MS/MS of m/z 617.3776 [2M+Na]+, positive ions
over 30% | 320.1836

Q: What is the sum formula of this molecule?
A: C16H27NO4
Q: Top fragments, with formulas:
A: 320.1836 C16H27NNaO4+
Q: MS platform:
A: Bruker timsTOF Pro 2
Q: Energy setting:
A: 60 eV
Q: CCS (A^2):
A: 235.4
